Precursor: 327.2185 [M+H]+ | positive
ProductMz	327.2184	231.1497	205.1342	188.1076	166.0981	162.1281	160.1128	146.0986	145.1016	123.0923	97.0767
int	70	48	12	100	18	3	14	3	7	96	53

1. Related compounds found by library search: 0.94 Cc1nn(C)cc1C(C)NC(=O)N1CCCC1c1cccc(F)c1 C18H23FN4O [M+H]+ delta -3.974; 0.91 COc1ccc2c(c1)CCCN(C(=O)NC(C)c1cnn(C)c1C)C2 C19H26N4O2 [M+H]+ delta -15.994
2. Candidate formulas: C19H26N4O (+1.7 ppm), C9H27FN10S (-3.9 ppm), C13H31ClN4O3 (+8.4 ppm), C16H30N4OS (-8.6 ppm); 21 CHNOPSFCl formulas within 10 ppm
3. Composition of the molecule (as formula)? C19H26N4O
4. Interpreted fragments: 231.1497 C14H19N2O+; 205.1342 C12H17N2O+; 188.1076 C12H14NO+; 166.0981 C8H12N3O+; 160.1128 C11H14N+; 145.1016 C11H13+; 123.0923 C7H11N2+; 97.0767 C5H9N2+
5. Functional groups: urea, benzene ring, pyrrolidine, pyrazole
6. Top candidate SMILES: Cc1c(C(C)NC(=O)N2CCC(c3ccccc3)C2C)cnn1C
7. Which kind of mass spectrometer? Bruker timsTOF Pro 2
8. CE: 20 eV
9. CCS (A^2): 184.3
